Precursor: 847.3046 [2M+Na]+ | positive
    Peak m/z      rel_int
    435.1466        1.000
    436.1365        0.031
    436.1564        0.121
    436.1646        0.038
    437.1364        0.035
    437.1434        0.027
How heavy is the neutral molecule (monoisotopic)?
412.1569
Neutral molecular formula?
C21H24N4O3S
Formula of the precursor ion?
C42H48N8NaO6S2+
Double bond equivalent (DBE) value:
12
Instrument:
Bruker timsTOF Pro 2
Energy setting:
40 eV
Collision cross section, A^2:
270.5
